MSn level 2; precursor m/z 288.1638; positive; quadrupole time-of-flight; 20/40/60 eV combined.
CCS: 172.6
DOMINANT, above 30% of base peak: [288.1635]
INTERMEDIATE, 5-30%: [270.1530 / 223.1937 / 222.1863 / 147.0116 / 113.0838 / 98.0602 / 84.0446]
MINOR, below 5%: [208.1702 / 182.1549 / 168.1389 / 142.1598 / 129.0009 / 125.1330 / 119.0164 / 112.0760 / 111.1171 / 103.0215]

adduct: [M+H]+
formula: C14H25NO3S
rdbe: 3
smiles: C1CCCCCC1(C)CNC(=O)CC1CS(=O)(=O)C1
